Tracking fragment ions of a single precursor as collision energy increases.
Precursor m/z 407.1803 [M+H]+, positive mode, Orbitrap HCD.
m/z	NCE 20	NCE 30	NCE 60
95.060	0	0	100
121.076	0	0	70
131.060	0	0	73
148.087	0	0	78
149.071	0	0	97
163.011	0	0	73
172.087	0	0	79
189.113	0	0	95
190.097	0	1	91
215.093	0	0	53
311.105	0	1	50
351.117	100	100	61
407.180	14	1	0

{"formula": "C19H21F3N6O", "smiles": "Cc1cc(C)n(-c2ccc(NC(=O)c3cnn(C(C)(C)C)c3C(F)(F)F)cn2)n1"}
